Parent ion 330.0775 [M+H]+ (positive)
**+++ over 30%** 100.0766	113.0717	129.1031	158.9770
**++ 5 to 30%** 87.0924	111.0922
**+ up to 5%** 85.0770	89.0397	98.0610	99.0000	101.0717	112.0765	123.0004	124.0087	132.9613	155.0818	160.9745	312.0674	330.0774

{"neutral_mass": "329.0698", "formula": "C14H17Cl2N3O2", "smiles": "CN1CCN(C(=O)NCc2ccc(Cl)c(Cl)c2)CCC1=O", "instrument": "Bruker timsTOF Pro 2", "collision_energy": "stepped 20/40/60 eV", "ccs": "168.0"}
